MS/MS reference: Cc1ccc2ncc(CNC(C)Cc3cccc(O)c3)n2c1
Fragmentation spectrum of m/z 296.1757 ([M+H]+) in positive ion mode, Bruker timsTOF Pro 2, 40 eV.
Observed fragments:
masses = [133.077,92.050,107.050,146.085,145.077];
heights = [100,6,6,3,3];
annotation = ["C8H9N2+","","C7H7O+","C9H10N2+","C9H9N2+"]
CCS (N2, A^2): 165.7
